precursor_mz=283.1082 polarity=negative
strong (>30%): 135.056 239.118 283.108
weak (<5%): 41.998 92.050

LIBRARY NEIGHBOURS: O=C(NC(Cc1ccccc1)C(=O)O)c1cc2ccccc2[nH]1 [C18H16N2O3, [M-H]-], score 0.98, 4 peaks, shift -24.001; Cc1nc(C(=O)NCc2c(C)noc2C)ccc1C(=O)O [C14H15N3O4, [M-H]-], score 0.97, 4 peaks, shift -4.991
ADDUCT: [M-H]-
CANDIDATE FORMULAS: C8H20N4O5S (+0.1 ppm), C11H17ClN6O (+0.8 ppm), C16H16N2O3 (-2.2 ppm), C11H25ClN2S2 (+2.5 ppm), C9H16N8OS (-4.6 ppm); 16 CHNOPSFCl formulas within 5 ppm
FORMULA: C16H16N2O3
SMILES: Cc1cccc(C(=O)NCCc2ccc(C(=O)O)cc2)n1
INSTRUMENT: Orbitrap ID-X
COLLISION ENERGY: NCE 20
